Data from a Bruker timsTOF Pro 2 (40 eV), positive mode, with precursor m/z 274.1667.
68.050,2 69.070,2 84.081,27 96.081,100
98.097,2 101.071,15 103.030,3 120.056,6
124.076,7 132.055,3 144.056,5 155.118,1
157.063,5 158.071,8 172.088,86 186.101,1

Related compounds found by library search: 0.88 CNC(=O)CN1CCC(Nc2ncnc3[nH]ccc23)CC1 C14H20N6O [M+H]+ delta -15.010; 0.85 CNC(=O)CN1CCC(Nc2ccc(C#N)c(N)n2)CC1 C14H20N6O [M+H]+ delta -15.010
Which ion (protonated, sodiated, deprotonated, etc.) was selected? [M+H]+
Formula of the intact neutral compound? C14H19N5O
What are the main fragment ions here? 172.088 C10H10N3+; 96.081 C6H10N+; 84.081 C5H10N+
Structural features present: amide; tertiary amine; nitrile; pyridine; piperidine
Identify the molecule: 2-{4-[(5-cyanopyridin-2-yl)amino]piperidin-1-yl}-N-methylacetamide
Can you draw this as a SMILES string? CNC(=O)CN1CCC(Nc2ccc(C#N)cn2)CC1
